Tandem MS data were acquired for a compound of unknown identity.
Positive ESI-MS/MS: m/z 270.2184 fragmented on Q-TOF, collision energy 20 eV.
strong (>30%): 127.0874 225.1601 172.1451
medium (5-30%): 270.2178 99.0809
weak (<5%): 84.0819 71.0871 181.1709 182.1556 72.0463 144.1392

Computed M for [M+H]+: 270.2184 - 1.0073 = 269.2111
Exam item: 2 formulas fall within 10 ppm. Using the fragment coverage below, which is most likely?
C14H27N3O2 +3.0 ppm, 99%
C7H24FN9O +8.7 ppm, 32%
Peak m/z 181.1709 is consistent with C11H21N2+, a subformula of C14H27N3O2 but not of C7H24FN9O.
Most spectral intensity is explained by C14H27N3O2; it sits at +3.0 ppm with RDBE 3.
My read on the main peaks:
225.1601 C12H21N2O2+, loss of dimethylamine or ethylamine (C2H7N)
172.1451 C8H18N3O+, loss of C6H10O
127.0874 C6H11N2O+, loss of C8H17NO
99.0809 C6H11O+, loss of C8H17N3O
84.0819 C5H10N+, loss of C9H18N2O2; tetrahydropyridinium (piperidine type)
Cleavage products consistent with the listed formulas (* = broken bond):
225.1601 *C(=O)NC1CCN(C(=O)C(CC)CC)CC1
172.1451 *N1CCC(NC(=O)N(C)C)CC1
99.0809 *C(=O)C(CC)CC
84.0819 *C1CCN(*)CC1
Our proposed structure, CCC(CC)C(=O)N1CCC(NC(=O)N(C)C)CC1, matches the formula C14H27N3O2.
